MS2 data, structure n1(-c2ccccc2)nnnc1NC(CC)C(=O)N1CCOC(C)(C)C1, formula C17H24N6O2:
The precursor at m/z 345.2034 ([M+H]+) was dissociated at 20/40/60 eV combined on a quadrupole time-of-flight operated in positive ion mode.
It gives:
92.0501 9 C6H6N+
93.0578 13 C6H7N+
116.1074 9 C6H14NO+
119.0608 6 C7H7N2+
132.0651 14
133.0647 21
142.0869 11 C7H12NO2+
174.1033 100
202.1006 14
345.2043 14 C17H25N6O2+
